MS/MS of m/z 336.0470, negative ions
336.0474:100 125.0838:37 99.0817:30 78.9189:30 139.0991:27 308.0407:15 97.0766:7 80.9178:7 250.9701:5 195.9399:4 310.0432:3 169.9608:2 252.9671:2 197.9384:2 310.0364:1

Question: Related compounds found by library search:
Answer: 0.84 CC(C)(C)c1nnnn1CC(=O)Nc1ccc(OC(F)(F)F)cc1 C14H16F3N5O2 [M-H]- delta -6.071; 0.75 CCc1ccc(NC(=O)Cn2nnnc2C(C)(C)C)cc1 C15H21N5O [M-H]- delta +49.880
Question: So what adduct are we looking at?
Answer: [M-H]-
Question: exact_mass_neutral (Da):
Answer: 337.0538
Question: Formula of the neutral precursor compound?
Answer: C13H16BrN5O
Question: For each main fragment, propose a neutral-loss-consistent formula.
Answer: 195.9399 C7H3BrNO-, 139.0991 C6H11N4-, 125.0838 C5H9N4-, 78.9189 Br-
Question: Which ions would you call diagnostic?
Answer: 78.9189 = bromide
Question: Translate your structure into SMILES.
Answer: CC(C)(C)c1nnnn1CC(=O)Nc1ccc(Br)cc1
Question: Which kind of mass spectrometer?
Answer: Bruker timsTOF Pro 2
Question: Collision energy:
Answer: stepped 20/40/60 eV
Question: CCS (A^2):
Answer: 177.4
